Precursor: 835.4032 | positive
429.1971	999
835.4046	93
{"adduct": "[2M+Na]+", "formula": "C22H28F2N2O3", "instrument": "Bruker timsTOF Pro 2", "collision_energy": "20 eV", "ccs": "282.3"}
